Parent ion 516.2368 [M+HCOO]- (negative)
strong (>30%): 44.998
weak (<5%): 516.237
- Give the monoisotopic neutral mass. 471.2383
- Molecular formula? C26H29N7O2
- Unsaturation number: 16
- Best-matching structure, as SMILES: Cc1cc(C)cc(-n2ccn3c(CCCC(=O)N4CCN(c5ccccn5)CC4)nnc3c2=O)c1
- Instrument: Orbitrap ID-X
- Energy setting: merged NCE 15/20/60
